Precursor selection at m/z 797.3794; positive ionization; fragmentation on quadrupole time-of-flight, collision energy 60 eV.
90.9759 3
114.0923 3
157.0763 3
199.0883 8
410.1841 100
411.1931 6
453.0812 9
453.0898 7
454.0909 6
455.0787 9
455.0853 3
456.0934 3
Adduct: [2M+Na]+
Formula: C24H25N3O2
Fragments: 410.1841 C24H25N3NaO2+; 199.0883 C12H11N2O+; 157.0763 C10H9N2+; 114.0923 C6H12NO+
Rdbe: 14
Groups: amide; benzene ring; pyrazole
Smiles: c1cccc(Cn2cc(C3OCCC3C(=O)NC3CC3c3ccccc3)cn2)c1
Name: (2S,3S)-2-(1-benzyl-1H-pyrazol-4-yl)-N-(2-phenylcyclopropyl)oxolane-3-carboxamide
